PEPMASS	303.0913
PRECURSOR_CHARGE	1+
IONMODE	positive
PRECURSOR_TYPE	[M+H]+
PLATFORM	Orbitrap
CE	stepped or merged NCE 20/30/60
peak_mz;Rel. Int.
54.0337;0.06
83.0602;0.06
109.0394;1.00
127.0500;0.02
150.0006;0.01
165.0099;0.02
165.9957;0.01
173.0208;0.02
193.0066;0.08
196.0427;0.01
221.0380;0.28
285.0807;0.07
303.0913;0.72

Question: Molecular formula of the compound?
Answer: C14H14N4O2S
Question: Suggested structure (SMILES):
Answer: c1c(OCC)ccc2nc(NC(=O)c3ccnn3C)sc12
